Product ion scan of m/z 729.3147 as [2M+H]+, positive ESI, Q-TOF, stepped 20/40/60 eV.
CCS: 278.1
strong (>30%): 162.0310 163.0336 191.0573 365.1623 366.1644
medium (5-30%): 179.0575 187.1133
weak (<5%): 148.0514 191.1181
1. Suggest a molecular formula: C20H20N4O3
2. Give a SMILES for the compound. O1CCC2(CC1)CN(C(=O)c1cnc3[nH]c(=O)[nH]c3c1)C2c1ccccc1
